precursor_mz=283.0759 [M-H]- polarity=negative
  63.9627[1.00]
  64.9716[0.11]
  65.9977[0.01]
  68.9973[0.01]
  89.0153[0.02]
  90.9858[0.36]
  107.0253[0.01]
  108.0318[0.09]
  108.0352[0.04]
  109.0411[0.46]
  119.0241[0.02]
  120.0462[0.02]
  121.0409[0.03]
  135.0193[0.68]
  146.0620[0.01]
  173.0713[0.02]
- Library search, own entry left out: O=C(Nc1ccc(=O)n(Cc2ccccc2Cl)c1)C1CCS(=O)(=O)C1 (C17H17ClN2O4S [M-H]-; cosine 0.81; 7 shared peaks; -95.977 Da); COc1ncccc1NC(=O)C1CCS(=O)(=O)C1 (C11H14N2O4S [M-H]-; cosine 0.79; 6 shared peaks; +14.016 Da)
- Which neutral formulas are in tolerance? C12H16N2O4S (+0.3 ppm), C10H21O5PS (-5.5 ppm), C14H17ClO4 (+5.8 ppm), C10H15F3N2O2S (+9.0 ppm); 45 CHNOPSFCl formulas within 10 ppm
- Candidate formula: C12H16N2O4S
- What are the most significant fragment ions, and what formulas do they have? 135.0193 C6H3N2O2-; 109.0411 C5H5N2O-; 90.9858 C2H3O2S-; 64.9716 HO2S-; 63.9627 O2S-
- Annotated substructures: amide, sulfone, pyridine
- Molecular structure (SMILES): CCOc1ncccc1NC(=O)C1CCS(=O)(=O)C1
- Instrument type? Bruker timsTOF Pro 2
- CE: 60 eV
- Collision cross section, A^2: 165.0
